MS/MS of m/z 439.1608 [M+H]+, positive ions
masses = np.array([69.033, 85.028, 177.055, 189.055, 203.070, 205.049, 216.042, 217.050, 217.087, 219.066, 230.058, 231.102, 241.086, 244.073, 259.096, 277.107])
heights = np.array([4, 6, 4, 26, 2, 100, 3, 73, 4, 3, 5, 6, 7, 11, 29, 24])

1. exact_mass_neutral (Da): 438.1526
2. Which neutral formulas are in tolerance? C18H27FO11 (-0.5 ppm), C25H27ClN2OS (+0.6 ppm), C28H20F2N2O (-1.9 ppm), C21H26O10 (+2.1 ppm), C19H31FO6S2 (-2.5 ppm); 115 CHNOPSFCl formulas within 5 ppm
3. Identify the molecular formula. C21H26O10
4. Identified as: Monnieriside g
5. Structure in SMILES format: Cc1cc(=O)c2c(O)c3c(cc2o1)OC(C(C)(C)OC1OC(CO)C(O)C(O)C1O)C3
6. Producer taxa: Cnidium monnieri
7. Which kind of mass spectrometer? Orbitrap ID-X
8. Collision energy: NCE 60
